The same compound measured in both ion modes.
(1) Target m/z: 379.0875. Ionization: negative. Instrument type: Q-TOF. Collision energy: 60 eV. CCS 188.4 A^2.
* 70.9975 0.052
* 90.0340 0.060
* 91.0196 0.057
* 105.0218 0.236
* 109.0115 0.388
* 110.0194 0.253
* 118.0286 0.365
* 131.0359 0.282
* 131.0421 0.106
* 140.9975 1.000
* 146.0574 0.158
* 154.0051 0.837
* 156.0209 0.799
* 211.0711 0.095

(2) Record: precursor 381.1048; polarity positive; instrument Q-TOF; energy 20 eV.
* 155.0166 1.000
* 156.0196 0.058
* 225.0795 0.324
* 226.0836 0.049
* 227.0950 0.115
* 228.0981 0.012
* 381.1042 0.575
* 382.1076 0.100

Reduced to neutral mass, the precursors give 380.0948 from 379.0875 as [M-H]-, 380.0975 from 381.1048 as [M+H]+.
{"formula": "C18H21ClN2O3S", "fragments": "from the [M+H]+ precursor, 227.0950 C11H16ClN2O+; 225.0795 C11H14ClN2O+; 155.0166 C7H7O2S+", "name": "4-{[4-(2-chloro-5-methoxyphenyl)piperazin-1-yl]methyl}-5-methylthiophene-2-carboxylic acid", "smiles": "COc1ccc(Cl)c(N2CCN(Cc3cc(C(=O)O)sc3C)CC2)c1"}
